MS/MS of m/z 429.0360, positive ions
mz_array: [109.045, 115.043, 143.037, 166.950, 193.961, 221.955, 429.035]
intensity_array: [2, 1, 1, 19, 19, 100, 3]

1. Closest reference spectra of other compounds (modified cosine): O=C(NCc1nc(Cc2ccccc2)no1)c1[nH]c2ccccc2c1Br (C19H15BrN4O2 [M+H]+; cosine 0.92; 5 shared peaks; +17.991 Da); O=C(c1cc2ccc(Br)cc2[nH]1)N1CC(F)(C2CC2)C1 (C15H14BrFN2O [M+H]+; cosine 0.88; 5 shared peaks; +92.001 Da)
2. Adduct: [M+H]+
3. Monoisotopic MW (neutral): 428.0284
4. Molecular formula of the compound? C19H14BrFN4O2
5. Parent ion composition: C19H15BrFN4O2+
6. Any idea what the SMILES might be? O=C(NCc1nc(Cc2ccccc2F)no1)c1cc2cc(Br)ccc2[nH]1
7. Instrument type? Bruker timsTOF Pro 2
8. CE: stepped 20/40/60 eV
9. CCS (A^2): 194.4
